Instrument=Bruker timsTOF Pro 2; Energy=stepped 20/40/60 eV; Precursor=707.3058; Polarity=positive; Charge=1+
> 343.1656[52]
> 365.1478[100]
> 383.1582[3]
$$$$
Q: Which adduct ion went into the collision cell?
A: [2M+Na]+
Q: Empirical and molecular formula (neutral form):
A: C19H22N2O4
